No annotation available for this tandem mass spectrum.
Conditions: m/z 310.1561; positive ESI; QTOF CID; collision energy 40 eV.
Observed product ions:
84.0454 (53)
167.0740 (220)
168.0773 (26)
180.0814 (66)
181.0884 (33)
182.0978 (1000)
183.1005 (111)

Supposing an [M+H]+ ion, M works out to 310.1561 - 1.0073 = 309.1488 Da.
26 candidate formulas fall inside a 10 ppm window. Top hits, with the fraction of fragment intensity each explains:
C18H19N3O2 +3.5 ppm, 100%
C10H23N5O4S +5.7 ppm, 96%
C13H17F2N7 -8.2 ppm, 100%
C11H16FN9O +8.5 ppm, 100%
C18H19N3O2 and C13H17F2N7 tie on the fragments. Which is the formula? C18H19N3O2 (+3.5 ppm, RDBE 11).
Fragments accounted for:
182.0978 C13H12N+, loss of C5H8N2O2
180.0814 C13H10N+, loss of C5H10N2O2
167.0740 C12H9N+, loss of C6H11N2O2
84.0454 C4H6NO+, loss of C14H14N2O
This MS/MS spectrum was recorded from C(=O)(NC(Cc1ccccc1)c1ccccn1)C1CCC(=O)N1, which has the formula C18H19N3O2.
